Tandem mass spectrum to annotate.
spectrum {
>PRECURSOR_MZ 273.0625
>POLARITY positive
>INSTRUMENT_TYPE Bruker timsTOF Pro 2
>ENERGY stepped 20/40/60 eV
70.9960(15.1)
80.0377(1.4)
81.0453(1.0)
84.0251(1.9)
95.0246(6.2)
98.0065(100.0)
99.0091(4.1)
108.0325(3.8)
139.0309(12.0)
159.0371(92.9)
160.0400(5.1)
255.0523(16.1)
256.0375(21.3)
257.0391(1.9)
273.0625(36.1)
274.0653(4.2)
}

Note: [M+H]+ assumed; M = 273.0625 - 1.0073 = 272.0552 Da.
Considering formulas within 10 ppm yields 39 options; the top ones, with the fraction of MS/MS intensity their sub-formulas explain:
C7H11F3N4O2S -0.9 ppm, 94%
C10H10F2N4OS +3.3 ppm, 98%
C8H12F3N2O3P +5.4 ppm, 94%
C7H8F4N4O3 +7.2 ppm, 94%
C11H11F2N2O2P +9.6 ppm, 98%
Coverage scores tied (C10H10F2N4OS, C11H11F2N2O2P); formula set to C10H10F2N4OS (+3.3 ppm, RDBE 7).
Explained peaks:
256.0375 C10H8F2N3OS+, loss of ammonia (H3N)
255.0523 C10H9F2N4S+, loss of water (H2O)
159.0371 C6H5F2N2O+, loss of C4H6N2S
139.0309 C6H4FN2O+, loss of C4H7FN2S
108.0325 C5H4N2O+, loss of C5H7F2N2S
98.0065 C4H4NS+, loss of C6H7F2N3O
95.0246 C4H3N2O+, loss of C6H8F2N2S
Likely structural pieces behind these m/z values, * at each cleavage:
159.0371 *C(=O)c1ccn(CC(F)F)n1
108.0325 *Cn1ccc(C(*)=O)n1
98.0065 *Cc1cscn1
95.0246 *C(=O)c1ccn(*)n1
Candidate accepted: O=C(NCc1cscn1)c1ccn(CC(F)F)n1, C10H10F2N4OS.
